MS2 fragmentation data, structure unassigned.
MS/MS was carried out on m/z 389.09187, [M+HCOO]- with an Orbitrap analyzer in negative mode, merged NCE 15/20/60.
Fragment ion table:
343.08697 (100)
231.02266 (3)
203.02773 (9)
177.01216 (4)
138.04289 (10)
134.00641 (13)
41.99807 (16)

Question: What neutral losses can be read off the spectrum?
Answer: CH2O2 (formic acid from the adduct) to 343.08697
Question: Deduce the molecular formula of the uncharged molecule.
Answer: C16H16N4O3S
Question: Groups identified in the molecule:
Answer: amide; imide; urea; benzene ring; piperidine; thiazole
Question: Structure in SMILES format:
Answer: c1c(C(=O)N2CCC3(CC2)NC(=O)N(C)C3=O)ccc2ncsc12
